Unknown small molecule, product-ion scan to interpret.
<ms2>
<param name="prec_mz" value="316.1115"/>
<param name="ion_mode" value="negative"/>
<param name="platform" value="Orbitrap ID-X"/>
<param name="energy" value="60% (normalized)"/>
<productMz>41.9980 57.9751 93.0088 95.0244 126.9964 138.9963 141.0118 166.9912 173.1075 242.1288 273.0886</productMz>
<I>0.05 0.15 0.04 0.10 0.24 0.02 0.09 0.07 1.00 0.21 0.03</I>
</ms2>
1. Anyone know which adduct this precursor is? [M-H]-
2. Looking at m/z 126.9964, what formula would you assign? C4H3N2OS-
3. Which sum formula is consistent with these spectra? C16H19N3O2S
4. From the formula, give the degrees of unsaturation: 9
5. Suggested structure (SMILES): CC(C)(C)c1ccc(NC(=O)CSc2nccc(=O)[nH]2)cc1
6. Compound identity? N-(4-tert-butylphenyl)-2-[(6-oxo-1,6-dihydro-2-pyrimidinyl)sulfanyl]acetamide
